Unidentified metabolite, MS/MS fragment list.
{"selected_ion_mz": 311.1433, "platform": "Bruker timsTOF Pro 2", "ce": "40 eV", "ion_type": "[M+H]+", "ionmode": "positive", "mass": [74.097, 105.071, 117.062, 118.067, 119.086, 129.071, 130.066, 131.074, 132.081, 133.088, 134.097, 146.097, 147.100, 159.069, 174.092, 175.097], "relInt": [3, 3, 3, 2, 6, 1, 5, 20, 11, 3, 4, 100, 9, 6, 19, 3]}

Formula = C15H22N2O3S
Smiles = CCN(CC)S(=O)(=O)CC(=O)N1CCc2ccc(C)cc21
